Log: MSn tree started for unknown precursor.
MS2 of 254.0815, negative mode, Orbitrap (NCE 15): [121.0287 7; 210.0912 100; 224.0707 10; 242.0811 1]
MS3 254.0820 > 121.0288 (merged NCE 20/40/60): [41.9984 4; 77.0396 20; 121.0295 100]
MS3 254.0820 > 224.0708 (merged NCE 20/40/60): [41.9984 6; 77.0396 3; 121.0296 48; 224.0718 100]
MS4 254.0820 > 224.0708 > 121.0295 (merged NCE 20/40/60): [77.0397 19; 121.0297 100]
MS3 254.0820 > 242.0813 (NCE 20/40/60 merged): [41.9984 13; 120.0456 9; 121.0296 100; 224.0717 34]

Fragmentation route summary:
C15H12NO3- -(CH2O)-> C14H10NO2-
C15H12NO3- -(C)-> C14H12NO3-
What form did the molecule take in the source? [M-H]-. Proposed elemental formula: C15H13NO3. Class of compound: Benzoic acids and derivatives. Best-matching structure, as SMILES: O=C(NC(C(=O)O)c1ccccc1)c1ccccc1.
